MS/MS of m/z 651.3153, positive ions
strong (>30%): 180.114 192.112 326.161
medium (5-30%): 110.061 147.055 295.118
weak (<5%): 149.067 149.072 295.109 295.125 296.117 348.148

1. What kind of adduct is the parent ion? [2M+H]+
2. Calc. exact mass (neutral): 325.1539
3. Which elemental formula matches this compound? C17H19N5O2
4. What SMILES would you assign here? CN1C(=O)CC(CNc2nc3ccccc3o2)C1c1cnn(C)c1
5. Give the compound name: (4S,5R)-4-{[(1,3-benzoxazol-2-yl)amino]methyl}-1-methyl-5-(1-methyl-1H-pyrazol-4-yl)pyrrolidin-2-one
6. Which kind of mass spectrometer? Bruker timsTOF Pro 2
7. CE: 40 eV
8. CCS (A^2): 256.9
